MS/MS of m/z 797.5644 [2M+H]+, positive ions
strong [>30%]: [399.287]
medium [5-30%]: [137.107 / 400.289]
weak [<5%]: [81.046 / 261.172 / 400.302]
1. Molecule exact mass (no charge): 398.2794
2. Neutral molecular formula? C22H34N6O
3. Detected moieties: amide, tertiary amine, piperazine, pyrazole
4. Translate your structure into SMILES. Cc1c(C(=O)N2CCN(Cc3cnn(C(C)(C)C)c3)CC2)cnn1C1CCCC1
5. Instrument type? Bruker timsTOF Pro 2
6. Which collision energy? 40 eV
7. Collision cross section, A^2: 292.9
